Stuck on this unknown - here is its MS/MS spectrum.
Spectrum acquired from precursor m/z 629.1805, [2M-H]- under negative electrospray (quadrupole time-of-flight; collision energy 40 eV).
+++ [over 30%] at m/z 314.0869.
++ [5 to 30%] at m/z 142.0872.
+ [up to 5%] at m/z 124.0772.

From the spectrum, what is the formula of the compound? C14H18FNO4S. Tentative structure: O=C(O)C1CCC(NS(=O)(=O)Cc2cccc(F)c2)CC1.
